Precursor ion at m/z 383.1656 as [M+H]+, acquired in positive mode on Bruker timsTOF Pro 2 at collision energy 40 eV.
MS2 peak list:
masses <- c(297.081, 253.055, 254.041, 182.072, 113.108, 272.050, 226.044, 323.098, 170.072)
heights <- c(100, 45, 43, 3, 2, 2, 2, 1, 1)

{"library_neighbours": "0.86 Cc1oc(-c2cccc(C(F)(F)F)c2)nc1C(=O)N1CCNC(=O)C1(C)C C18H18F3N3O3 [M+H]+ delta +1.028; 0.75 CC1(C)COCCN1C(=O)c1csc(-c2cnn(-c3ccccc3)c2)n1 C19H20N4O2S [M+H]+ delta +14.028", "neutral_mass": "382.1576", "candidate_formulas": "C19H22N6OS (+1.9 ppm), C9H26ClF2N8O2P (+2.7 ppm), C11H18F4N10O (-4.7 ppm); 99 CHNOPSFCl formulas within 10 ppm", "formula": "C19H22N6OS", "precursor_ion": "C19H23N6OS+", "fragments": "297.081 C15H13N4OS+, 253.055 C13H9N4S+", "smiles": "O=C(NCCN1CCNCC1)c1csc(-c2cnn(-c3ccccc3)c2)n1"}
